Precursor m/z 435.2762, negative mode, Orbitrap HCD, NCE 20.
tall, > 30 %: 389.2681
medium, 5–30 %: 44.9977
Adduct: [M+HCOO]-
Neutral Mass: 390.2770
Formula: C24H38O4
Fragments: 389.2681 C24H37O4-, 44.9977 CHO2-
Class: Steroids and steroid derivatives / Bile acids, alcohols and derivatives
Groups: carboxylic acid, ketone, alcohol, steroid-type tetracycle
Smiles: C1C(=O)C2(C)C(C(C)CCC(=O)O)CCC2C2CCC3CC(O)CCC3(C)C12
Name: 12-Ketolithocholic acid
